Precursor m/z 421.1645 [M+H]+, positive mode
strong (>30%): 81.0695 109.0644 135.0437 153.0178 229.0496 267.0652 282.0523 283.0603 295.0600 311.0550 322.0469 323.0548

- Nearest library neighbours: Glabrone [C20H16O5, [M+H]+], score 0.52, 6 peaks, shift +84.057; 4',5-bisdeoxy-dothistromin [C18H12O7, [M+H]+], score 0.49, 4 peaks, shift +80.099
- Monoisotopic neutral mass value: 420.1573
- Which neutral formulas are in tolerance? C25H24O6 (-0.2 ppm), C13H22ClF5N8 (-0.9 ppm), C26H28OS2 (-2.2 ppm); 91 CHNOPSFCl formulas within 5 ppm
- Elemental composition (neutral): C25H24O6
- Fragment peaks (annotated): 323.0548 C18H11O6+, 295.0600 C17H11O5+, 267.0652 C16H11O4+, 229.0496 C13H9O4+, 153.0178 C7H5O4+
- Any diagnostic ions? 153.0178 = flavonoid A-ring RDA ion (1,3A+)
- Canonical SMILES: CC(C)=CCc1c(-c2ccc(O)c3c2OC(C)(C)C=C3)oc2cc(O)cc(O)c2c1=O
- Name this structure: Kuwanon A
- From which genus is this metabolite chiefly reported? Morus
- Instrument: Orbitrap ID-X
- Which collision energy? NCE 60%
